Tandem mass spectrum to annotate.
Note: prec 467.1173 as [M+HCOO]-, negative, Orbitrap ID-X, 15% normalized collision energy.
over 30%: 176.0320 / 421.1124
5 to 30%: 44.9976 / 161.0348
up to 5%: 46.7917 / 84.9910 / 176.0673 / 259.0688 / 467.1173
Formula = C19H17F3N4O4
Groups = urea, benzene ring, furan, trifluoromethyl
Smiles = O=C(NCCCn1nc(-c2ccco2)ccc1=O)Nc1ccc(OC(F)(F)F)cc1
